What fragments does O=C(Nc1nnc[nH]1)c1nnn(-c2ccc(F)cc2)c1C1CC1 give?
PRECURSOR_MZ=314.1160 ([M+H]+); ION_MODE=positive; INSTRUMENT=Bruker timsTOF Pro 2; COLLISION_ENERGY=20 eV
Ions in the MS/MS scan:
strong (>30%): 111.030 148.056 174.072 202.067 286.110 314.116
medium (5-30%): 175.066 176.087
Ion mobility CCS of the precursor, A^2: 175.5
